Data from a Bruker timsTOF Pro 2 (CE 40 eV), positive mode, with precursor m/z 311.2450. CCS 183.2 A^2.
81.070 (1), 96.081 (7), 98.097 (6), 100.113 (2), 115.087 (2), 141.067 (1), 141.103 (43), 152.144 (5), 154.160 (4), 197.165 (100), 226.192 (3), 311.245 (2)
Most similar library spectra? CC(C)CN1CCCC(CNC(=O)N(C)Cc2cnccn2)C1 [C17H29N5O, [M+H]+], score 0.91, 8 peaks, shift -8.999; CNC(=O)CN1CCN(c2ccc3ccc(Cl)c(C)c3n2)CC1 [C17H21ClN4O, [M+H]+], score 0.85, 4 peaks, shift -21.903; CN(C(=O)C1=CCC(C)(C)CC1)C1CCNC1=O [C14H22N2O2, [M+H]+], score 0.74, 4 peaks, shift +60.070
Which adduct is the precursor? [M+H]+
Possible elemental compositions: C13H31FN4O3 (-1.0 ppm), C16H30N4O2 (+2.7 ppm), C11H28F2N8 (-8.9 ppm); 6 CHNOPSFCl formulas within 10 ppm
Candidate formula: C16H30N4O2
Major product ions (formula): 197.165 C11H21N2O+, 154.160 C10H20N+, 152.144 C10H18N+, 141.103 C7H13N2O+, 98.097 C6H12N+, 96.081 C6H10N+
Library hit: 3-ethyl-N-{[1-(2-methylpropyl)piperidin-3-yl]methyl}-4-oxoimidazolidine-1-carboxamide
Give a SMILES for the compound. CCN1CN(C(=O)NCC2CCCN(CC(C)C)C2)CC1=O
